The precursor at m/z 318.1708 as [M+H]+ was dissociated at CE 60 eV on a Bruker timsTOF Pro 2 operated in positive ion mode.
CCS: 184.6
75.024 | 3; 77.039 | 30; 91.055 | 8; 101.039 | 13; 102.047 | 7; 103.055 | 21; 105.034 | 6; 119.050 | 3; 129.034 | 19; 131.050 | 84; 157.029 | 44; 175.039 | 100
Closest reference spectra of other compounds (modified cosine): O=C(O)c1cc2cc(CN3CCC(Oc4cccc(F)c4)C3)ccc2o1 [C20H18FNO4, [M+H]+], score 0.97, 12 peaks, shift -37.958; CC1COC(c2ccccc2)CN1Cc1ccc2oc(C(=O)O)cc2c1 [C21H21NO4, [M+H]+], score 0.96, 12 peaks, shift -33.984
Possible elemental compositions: C18H23NO4 (+2.6 ppm), C16H25F2NOS (+3.3 ppm), C11H20FN7O3 (+7.4 ppm); 25 CHNOPSFCl formulas within 10 ppm
Assigned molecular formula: C18H23NO4
Characteristic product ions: 91.055 = benzyl/tropylium, 77.039 = phenyl
What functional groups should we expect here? carboxylic acid; tertiary amine; benzene ring; pyrrolidine; furan
Compound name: 5-{[3-(2-methylpropoxy)pyrrolidin-1-yl]methyl}-1-benzofuran-2-carboxylic acid
Assigned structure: CC(C)COC1CCN(Cc2ccc3oc(C(=O)O)cc3c2)C1
